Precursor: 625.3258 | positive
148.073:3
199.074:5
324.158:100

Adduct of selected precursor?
[2M+Na]+
Molecular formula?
C18H23NO3
Which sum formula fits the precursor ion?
C36H46N2NaO6+
Main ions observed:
324.158 C18H23NNaO3+
Functional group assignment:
carboxylic acid, amide, benzene ring, piperidine
What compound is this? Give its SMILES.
O=C(O)CC1CCCCN1C(=O)Cc1ccc2c(c1)CCC2
Which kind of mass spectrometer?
Bruker timsTOF Pro 2
Which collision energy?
40 eV
CCS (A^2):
230.2
